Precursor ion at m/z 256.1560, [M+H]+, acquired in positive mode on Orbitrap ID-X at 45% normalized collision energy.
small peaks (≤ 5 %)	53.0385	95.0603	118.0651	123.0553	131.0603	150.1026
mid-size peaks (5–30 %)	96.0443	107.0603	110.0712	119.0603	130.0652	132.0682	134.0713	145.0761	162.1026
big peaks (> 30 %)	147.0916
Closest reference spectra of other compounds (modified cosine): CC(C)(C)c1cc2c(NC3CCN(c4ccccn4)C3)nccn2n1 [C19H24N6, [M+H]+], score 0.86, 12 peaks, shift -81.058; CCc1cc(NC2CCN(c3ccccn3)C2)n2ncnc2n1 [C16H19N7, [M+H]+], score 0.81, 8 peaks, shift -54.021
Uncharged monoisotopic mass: 255.1484
Candidate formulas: C14H17N5 (+1.3 ppm), C10H22FNO5 (+2.0 ppm), C11H18FN5O (-3.2 ppm)
Elemental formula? C14H17N5
Detected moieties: pyridine, pyrrolidine, pyrimidine
Inferred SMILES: Cc1cc(NC2CCN(c3ccccn3)C2)ncn1
